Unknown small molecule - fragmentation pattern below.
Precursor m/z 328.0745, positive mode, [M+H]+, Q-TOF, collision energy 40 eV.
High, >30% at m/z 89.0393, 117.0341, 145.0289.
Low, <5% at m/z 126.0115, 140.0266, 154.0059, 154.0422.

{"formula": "C18H14ClNO3", "smiles": "CCN(C(=O)c1cc2ccccc2c(=O)o1)c1ccccc1Cl"}
